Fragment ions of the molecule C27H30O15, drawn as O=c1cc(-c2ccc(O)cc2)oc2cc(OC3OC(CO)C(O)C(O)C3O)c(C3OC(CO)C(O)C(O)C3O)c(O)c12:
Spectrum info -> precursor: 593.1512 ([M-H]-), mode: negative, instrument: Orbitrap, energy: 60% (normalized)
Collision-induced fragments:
#mass/charge  int  Annotation
341.0678  0.102  C18H13O7-
323.0568  0.075  C18H11O6-
311.0569  0.964  C17H11O6-
310.0492  0.038  C17H10O6-
297.0411  1.000  C16H9O6-
293.0463  0.044  C17H9O5-
283.0618  0.628  C16H11O5-
282.0539  0.454  C16H10O5-
281.0460  0.109  C16H9O5-
269.0460  0.121  C15H9O5-
268.0384  0.058  C15H8O5-
117.0350  0.037
